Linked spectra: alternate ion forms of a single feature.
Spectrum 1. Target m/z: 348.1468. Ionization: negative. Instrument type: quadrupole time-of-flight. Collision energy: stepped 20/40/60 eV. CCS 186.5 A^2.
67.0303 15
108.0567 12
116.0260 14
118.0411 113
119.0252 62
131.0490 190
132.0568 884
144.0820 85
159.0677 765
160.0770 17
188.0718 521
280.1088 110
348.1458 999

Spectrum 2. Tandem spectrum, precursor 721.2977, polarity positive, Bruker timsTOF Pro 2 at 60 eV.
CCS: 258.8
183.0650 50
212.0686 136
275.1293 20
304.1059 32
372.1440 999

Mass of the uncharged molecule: 349.1541 from 348.1468 as [M-H]-; 349.1542 from 721.2977 as [2M+Na]+.
Q: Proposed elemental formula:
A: C19H19N5O2
Q: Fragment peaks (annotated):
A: from the [M-H]- precursor, 188.0718 C11H10NO2-, 159.0677 C8H7N4-, 132.0568 C7H6N3-, 131.0490 C9H7O-, 118.0411 C6H4N3-
Q: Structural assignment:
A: Cc1cc(C)cc(C(=O)NCC(=O)Nc2cccnc2-n2cccn2)c1
